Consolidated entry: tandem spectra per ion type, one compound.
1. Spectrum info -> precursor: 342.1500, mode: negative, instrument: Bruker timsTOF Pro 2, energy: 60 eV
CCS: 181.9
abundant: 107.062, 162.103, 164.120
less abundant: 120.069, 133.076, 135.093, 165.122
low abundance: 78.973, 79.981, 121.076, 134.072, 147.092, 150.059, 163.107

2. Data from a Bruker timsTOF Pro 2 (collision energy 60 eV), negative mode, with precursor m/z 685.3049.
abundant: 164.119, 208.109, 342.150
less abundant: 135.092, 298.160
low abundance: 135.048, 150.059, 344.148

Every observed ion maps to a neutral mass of 343.1573 from 342.1500 as [M-H]-, 343.1561 from 685.3049 as [2M-H]-.
FORMULA	C15H25N3O4S
FRAGMENTS	from the [M-H]- precursor, 164.120 C9H14N3-, 162.103 C9H12N3-, 135.093 C8H11N2-, 133.076 C8H9N2-, 107.062 C6H7N2-
SMILES	Cc1nc(C2CCN(S(=O)(=O)CCC(C)C)CC2)[nH]c1C(=O)O
